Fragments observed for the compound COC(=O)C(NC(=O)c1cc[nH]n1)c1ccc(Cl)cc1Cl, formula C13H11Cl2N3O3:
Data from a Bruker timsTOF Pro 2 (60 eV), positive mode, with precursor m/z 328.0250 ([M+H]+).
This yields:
m/z | Intensity | assignment
---: | ---: | ---:
95.0245 | 100 | C4H3N2O+
111.0002 | 21 | C6H4Cl+
125.0161 | 13 | C7H6Cl+
173.9876 | 11 | C7H6Cl2N+
138.9952 | 9 | 
75.0234 | 8 | C6H3+
188.9875 | 7 | C8H7Cl2O+
158.9767 | 7 | C7H5Cl2+
172.9564 | 7 | C7H3Cl2O+
89.0388 | 6 | 
91.0549 | 4 | C7H7+
166.9898 | 3 | C8H4ClO2+
146.9762 | 2 | C6H5Cl2+
99.0008 | 2 | 
Collision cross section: 168.4
